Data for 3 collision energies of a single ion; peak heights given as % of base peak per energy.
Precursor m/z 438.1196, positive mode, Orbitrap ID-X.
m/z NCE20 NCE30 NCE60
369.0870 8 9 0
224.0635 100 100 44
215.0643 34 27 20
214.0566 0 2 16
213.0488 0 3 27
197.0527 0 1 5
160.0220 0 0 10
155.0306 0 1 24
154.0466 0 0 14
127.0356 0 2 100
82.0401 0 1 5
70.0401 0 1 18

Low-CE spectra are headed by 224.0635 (C10H8F2N3O+); high-CE spectra are headed by 127.0356 (C7H5F2+).
Which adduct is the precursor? [M+H]+. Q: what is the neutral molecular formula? C22H17F2N5OS. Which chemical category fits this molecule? Phenylpropanes. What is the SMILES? CC(c1nc(-c2ccc(C#N)cc2)cs1)C(O)(Cn1cncn1)c1ccc(F)cc1F. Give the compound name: Ravuconazole.
